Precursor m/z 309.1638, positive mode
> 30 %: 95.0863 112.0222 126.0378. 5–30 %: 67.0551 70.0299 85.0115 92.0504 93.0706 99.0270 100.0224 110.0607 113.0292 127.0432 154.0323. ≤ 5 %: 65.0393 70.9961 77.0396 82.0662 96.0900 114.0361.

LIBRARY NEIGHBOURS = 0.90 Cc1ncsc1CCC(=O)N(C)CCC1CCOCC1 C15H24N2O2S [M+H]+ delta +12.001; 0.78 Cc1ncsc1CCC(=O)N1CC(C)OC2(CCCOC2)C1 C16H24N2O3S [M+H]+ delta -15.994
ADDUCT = [M+H]+
FORMULA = C16H24N2O2S
SMILES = Cc1ncsc1CCC(=O)N1CCOC2(CCCCC2)C1
INSTRUMENT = Bruker timsTOF Pro 2
COLLISION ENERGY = 60 eV
CCS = 180.0
